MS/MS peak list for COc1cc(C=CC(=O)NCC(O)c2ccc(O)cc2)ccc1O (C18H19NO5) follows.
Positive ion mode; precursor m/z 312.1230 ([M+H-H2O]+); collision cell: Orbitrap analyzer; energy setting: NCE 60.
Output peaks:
(117.033, 1.00) [C8H5O+]  (145.028, 0.99) [C9H5O2+]  (89.038, 0.35) [C7H5+]  (149.060, 0.31) [C9H9O2+]  (177.055, 0.12) [C10H9O3+]  (134.036, 0.08) [C8H6O2+]  (135.044, 0.07) [C8H7O2+]  (91.054, 0.03) [C7H7+]  (106.041, 0.02) [C7H6O+]
